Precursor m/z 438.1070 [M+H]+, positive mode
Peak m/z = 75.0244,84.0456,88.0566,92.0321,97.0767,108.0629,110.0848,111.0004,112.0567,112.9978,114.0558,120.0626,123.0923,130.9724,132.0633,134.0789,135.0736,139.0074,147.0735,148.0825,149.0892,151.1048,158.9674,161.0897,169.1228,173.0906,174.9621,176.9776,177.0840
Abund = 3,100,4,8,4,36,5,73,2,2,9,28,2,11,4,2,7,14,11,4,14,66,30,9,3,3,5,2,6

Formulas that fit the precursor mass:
C17H22ClF2N3O4S (+2.2 ppm), C23H17F2N3O2S (-2.8 ppm), C13H23ClF6NO4P (+9.1 ppm); 264 CHNOPSFCl formulas within 10 ppm
Write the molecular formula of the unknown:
C17H22ClF2N3O4S
Key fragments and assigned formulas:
151.1048 C6H13F2N2+; 108.0629 C4H8F2N+; 84.0456 C4H6NO+
Deduced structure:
O=C(C1CN(S(=O)(=O)c2ccccc2Cl)CCO1)N1CCN(CC(F)F)CC1
Which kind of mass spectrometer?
Bruker timsTOF Pro 2
CE:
60 eV
CCS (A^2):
185.7
